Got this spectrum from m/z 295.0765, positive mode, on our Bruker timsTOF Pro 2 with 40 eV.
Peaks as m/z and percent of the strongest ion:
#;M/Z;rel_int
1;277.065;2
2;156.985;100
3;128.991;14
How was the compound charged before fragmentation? [M+H]+. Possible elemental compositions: C13H12ClFN4O (+2.9 ppm), C12H17Cl2FN2O (-3.3 ppm), C6H14F3N4O4P (-4.3 ppm), C8H18ClF2N2O3P (-6.6 ppm), C9H16FN4O2PS (-8.0 ppm); 55 CHNOPSFCl formulas within 10 ppm. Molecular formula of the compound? C13H12ClFN4O. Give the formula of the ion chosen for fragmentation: C13H13ClFN4O+. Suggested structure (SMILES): Cc1nnc(NC(=O)c2ccc(F)cc2Cl)n1C1CC1. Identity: 2-chloro-N-(4-cyclopropyl-5-methyl-4H-1,2,4-triazol-3-yl)-4-fluorobenzamide.
